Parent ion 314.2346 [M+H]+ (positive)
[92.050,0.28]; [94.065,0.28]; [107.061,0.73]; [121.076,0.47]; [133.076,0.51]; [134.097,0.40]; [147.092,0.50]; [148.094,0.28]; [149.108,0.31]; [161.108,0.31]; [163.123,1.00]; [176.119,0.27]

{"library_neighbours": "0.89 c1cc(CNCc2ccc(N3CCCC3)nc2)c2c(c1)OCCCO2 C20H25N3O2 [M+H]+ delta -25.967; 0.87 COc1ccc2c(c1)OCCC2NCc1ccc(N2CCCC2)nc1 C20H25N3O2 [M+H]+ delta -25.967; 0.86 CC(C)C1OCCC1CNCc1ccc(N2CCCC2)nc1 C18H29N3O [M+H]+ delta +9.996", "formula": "C18H27N5", "fragments": "163.123 C10H15N2+; 161.108 C10H13N2+; 149.108 C9H13N2+; 147.092 C9H11N2+; 134.097 C9H12N+; 133.076 C8H9N2+; 121.076 C7H9N2+; 107.061 C6H7N2+", "smiles": "CCC(NCc1ccc(N2CCCC2)nc1)c1cnn(CC)c1", "instrument": "Bruker timsTOF Pro 2", "collision_energy": "60 eV", "ccs": "176.8"}
